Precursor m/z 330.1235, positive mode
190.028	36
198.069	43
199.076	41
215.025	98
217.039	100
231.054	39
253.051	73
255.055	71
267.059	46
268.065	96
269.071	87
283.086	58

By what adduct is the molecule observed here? [M+H]+. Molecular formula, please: C15H15F4N3O. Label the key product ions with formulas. 269.071 C13H9F4N2+; 255.055 C12H7F4N2+; 253.051 C13H7F4N+. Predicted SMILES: N#Cc1cc(F)c(C(F)(F)F)cc1N1CCCC(CC(N)=O)C1. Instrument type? Bruker timsTOF Pro 2. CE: 60 eV.
